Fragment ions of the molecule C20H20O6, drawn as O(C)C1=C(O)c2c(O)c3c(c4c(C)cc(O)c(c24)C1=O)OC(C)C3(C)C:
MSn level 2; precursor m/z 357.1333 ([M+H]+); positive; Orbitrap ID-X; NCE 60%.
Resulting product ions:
small at m/z 285.040 285.076 325.107.
medium at m/z 286.048 313.071 299.092 299.055 258.052 301.071 281.081 309.076.
large at m/z 327.087.
